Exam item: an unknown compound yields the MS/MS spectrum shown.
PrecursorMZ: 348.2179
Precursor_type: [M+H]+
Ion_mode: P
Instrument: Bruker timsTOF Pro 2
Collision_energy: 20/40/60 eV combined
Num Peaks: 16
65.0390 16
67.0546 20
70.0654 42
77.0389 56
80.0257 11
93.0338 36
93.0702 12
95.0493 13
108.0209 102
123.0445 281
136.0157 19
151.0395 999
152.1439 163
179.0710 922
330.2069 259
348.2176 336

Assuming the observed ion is [M+H]+, M is 348.2179 - 1.0073 = 347.2106 Da.
Got 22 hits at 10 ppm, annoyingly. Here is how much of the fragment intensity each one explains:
C20H29NO4 +2.8 ppm, 100%
C18H31F2NOS +3.4 ppm, 87%
C15H30ClN5O2 +5.2 ppm, 83%
C18H31F2NOS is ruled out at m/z 123.0445, a fragment that C20H29NO4 explains as C7H7O2+.
Fragments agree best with C20H29NO4, which has 7 rings plus double bonds and a +2.8 ppm error.
Given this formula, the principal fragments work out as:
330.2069 C20H28NO3+, loss of water (H2O)
179.0710 C10H11O3+, loss of C10H19NO
152.1439 C10H18N+, loss of C10H12O4
151.0395 C8H7O3+, loss of C12H23NO
123.0445 C7H7O2+, loss of C13H23NO2
77.0389 C6H5+, loss of C14H25NO4; phenyl
70.0654 C4H8N+, loss of C16H22O4; pyrrolinium (proline/pyrrolidine immonium)
The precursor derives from 2-[1-(4-ethoxy-3-methoxybenzoyl)pyrrolidin-2-yl]cyclohexan-1-ol (C20H29NO4), SMILES CCOc1ccc(C(=O)N2CCCC2C2CCCCC2O)cc1OC.
